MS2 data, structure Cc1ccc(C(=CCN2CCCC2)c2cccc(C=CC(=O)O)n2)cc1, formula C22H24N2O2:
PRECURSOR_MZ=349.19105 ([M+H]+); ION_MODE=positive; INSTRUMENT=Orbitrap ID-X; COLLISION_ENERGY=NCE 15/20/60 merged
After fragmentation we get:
142.06507:3[C10H8N+] 204.08089:2[C15H10N+] 217.08882:22[C16H11N+] 218.09658:7[C16H12N+] 228.08103:8[C17H10N+] 231.10451:6[C17H13N+] 232.11229:30[C17H14N+] 242.09664:5[C18H12N+] 243.10433:4[C18H13N+] 244.07583:3[C17H10NO+] 245.08367:6[C17H11NO+] 260.10715:7[C18H14NO+] 278.11770:100[C18H16NO2+] 349.19105:9[C22H25N2O2+]
